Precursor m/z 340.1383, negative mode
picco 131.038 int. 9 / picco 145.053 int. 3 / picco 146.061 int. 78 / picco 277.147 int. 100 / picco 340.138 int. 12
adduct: [M-H]-
formula: C20H23NO2S
smiles: C(c1cccc(NC(=O)C2CCCc3ccccc32)c1C)S(C)=O
instrument: Bruker timsTOF Pro 2
collision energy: 20/40/60 eV combined
ccs: 187.7
